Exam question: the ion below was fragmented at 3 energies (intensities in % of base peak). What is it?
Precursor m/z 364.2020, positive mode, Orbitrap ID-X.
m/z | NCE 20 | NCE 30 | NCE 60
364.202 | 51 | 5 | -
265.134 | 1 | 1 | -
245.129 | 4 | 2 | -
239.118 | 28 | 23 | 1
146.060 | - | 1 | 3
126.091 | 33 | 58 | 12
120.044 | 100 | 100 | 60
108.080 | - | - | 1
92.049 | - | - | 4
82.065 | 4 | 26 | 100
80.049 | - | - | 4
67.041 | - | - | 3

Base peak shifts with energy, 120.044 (C7H6NO+) first, then 82.065 (C5H8N+) at the top of the ramp.
ADDUCT: [M+H]+
FRAGMENTS: 239.118 C15H15N2O+, 126.091 C7H12NO+, 120.044 C7H6NO+, 82.065 C5H8N+
FORMULA: C22H25N3O2
SMILES: O=C(CCC1CCNC1)Nc1ccc(C(=O)N2CCc3ccccc32)cc1
